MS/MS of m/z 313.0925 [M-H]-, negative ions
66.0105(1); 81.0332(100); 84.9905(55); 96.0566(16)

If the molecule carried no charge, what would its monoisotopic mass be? 314.0991
Formula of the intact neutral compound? C13H13F3N4O2
Assigned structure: Cn1cnnc1CCNC(=O)c1ccc(OC(F)(F)F)cc1
Name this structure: N-[2-(4-methyl-4H-1,2,4-triazol-3-yl)ethyl]-4-(trifluoromethoxy)benzamide
Which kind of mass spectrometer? Bruker timsTOF Pro 2
CE: 60 eV
CCS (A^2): 170.0
